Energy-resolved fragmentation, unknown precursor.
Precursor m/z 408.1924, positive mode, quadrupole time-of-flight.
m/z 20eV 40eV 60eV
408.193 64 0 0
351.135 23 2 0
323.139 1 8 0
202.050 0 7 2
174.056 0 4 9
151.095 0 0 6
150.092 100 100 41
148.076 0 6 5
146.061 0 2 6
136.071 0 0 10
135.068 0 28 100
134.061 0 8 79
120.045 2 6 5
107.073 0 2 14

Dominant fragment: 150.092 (C9H12NO+) at low energy, 135.068 (C8H9NO+) at high energy.
Q: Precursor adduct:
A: [M+H]+
Q: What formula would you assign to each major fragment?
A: 351.135 C20H19N2O4+, 150.092 C9H12NO+, 135.068 C8H9NO+, 134.061 C8H8NO+, 107.073 C7H9N+
Q: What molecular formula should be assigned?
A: C23H25N3O4
Q: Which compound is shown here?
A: N-[3-(cyclopropylcarbamoyl)phenyl]-1-(2-methoxy-5-methylphenyl)-5-oxopyrrolidine-3-carboxamide
Q: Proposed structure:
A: COc1ccc(C)cc1N1CC(C(=O)Nc2cccc(C(=O)NC3CC3)c2)CC1=O
